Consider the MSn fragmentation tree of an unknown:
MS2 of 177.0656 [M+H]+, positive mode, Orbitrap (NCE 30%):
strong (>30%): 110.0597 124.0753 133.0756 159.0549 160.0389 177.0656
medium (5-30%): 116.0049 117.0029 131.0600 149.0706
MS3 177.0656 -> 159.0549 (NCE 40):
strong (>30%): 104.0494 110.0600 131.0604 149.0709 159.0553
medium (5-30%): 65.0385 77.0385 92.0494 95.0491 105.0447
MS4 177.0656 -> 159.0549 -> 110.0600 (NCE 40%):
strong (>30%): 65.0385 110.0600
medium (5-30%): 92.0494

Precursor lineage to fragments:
C9H9N2O2+ -(H2O)-> C9H7N2O+
Formula: C9H8N2O2
Smiles: Cc1ccn2ncc(C(=O)O)c2c1
Name: 5-methylpyrazolo[1,5-a]pyridine-3-carboxylic acid
